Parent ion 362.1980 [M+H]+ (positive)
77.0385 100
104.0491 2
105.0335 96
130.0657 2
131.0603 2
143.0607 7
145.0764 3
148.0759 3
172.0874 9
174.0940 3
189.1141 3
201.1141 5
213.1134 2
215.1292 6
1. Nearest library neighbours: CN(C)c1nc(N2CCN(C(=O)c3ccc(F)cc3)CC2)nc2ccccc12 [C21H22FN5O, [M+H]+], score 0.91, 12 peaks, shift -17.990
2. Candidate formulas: C21H23N5O (+1.3 ppm), C21H31NS2 (+2.6 ppm), C10H26ClF2N9O (-2.7 ppm), C12H30Cl2FN7 (-4.6 ppm); 43 CHNOPSFCl formulas within 10 ppm
3. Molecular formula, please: C21H23N5O
4. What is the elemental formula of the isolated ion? C21H24N5O+
5. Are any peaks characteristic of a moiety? 105.0335 = benzoyl, 77.0385 = phenyl
6. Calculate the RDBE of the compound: 13
7. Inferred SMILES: CN(C)c1nc(N2CCN(C(=O)c3ccccc3)CC2)nc2ccccc12
8. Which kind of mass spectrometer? Bruker timsTOF Pro 2
9. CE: 60 eV
10. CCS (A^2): 185.9
